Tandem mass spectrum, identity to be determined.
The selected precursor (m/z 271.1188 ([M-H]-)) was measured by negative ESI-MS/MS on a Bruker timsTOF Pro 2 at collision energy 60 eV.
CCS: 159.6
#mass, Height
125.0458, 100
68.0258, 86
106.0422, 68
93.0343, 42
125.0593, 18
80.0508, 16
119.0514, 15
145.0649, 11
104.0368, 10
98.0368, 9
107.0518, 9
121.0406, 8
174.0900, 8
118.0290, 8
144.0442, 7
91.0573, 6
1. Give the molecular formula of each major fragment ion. 174.0900 C11H12NO-, 145.0649 C10H9O-, 125.0458 C4H5N4O-, 98.0368 C3H4N3O-, 93.0343 C6H5O-, 80.0508 C5H6N-, 68.0258 C2H2N3-
2. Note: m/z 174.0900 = C11H12NO-
3. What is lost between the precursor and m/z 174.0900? C3H3N3O
4. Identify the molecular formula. C14H16N4O2
5. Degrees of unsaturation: 9
6. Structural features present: amide; benzene ring
7. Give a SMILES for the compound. CC(C1Cc2ccccc2O1)N(C)C(=O)c1c[nH]nn1
